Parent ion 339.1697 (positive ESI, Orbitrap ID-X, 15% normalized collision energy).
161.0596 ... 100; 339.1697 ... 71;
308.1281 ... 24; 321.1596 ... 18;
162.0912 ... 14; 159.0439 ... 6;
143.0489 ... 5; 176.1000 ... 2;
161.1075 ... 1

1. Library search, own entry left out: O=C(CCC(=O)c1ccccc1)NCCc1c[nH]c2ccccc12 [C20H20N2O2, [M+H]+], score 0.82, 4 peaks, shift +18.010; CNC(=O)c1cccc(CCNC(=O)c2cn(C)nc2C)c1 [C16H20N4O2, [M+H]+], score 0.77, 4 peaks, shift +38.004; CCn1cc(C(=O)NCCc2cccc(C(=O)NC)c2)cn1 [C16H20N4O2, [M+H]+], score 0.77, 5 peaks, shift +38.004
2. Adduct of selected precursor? [M+H]+
3. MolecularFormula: C20H22N2O3
4. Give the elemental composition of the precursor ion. C20H23N2O3+
5. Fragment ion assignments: 321.1596 C20H21N2O2+, 308.1281 C19H18NO3+, 162.0912 C10H12NO+, 161.0596 C10H9O2+, 159.0439 C10H7O2+, 143.0489 C10H7O+
6. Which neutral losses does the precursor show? H2O (water) to 321.1596, CH5N (methylamine) to 308.1281
7. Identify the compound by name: N-{2-[3-(methylcarbamoyl)phenyl]ethyl}-3,4-dihydro-1H-2-benzopyran-5-carboxamide
8. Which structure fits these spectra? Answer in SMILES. CNC(=O)c1cccc(CCNC(=O)c2cccc3c2CCOC3)c1
